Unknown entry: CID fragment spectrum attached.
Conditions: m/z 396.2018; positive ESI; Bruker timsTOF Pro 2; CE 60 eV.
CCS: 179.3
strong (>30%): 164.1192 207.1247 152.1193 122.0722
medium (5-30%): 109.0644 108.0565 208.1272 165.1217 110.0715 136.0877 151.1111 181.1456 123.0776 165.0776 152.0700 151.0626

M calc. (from [M+H]+): 396.2018 - 1.0073 = 395.1945 Da
Of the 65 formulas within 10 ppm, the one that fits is C19H24F3N5O (+3.1 ppm, RDBE 9).
Product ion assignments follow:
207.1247 C10H15N4O+, loss of C9H10F3N
165.0776 C7H9N4O+, loss of C12H16F3N
151.0626 C6H7N4O+, loss of C13H18F3N
Fragment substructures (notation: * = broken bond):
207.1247 *C(=O)NCCc1nnc2n1CCCCC2
Hit: 3-(2-{5H,6H,7H,8H,9H-[1,2,4]triazolo[4,3-a]azepin-3-yl}ethyl)-1-[(1R)-1-[4-(trifluoromethyl)phenyl]ethyl]urea, C19H24F3N5O, FC(F)(F)c1ccc(C(C)NC(=O)NCCc2nnc3n2CCCCC3)cc1
